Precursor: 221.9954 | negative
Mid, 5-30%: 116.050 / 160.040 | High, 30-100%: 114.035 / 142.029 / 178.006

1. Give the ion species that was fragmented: [M-H]-
2. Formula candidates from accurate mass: C5H7Cl2N5O (-0.4 ppm), C8H8ClF2NS (-3.3 ppm), C9H6NO4P (-3.4 ppm), C10H6ClNO3 (-4.2 ppm); 7 CHNOPSFCl formulas within 5 ppm
3. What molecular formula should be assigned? C10H6ClNO3
4. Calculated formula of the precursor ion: C10H5ClNO3-
5. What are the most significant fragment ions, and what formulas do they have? 178.006 C9H5ClNO-, 142.029 C9H4NO-, 114.035 C8H4N-
6. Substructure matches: carboxylic acid; benzene ring; pyridine; aryl chloride
7. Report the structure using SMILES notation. O=C(O)c1c[nH]c2ccc(Cl)cc2c1=O
8. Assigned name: 6-Chloro-4-hydroxyquinoline-3-carboxylic acid
9. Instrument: Orbitrap ID-X
10. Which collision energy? NCE 60
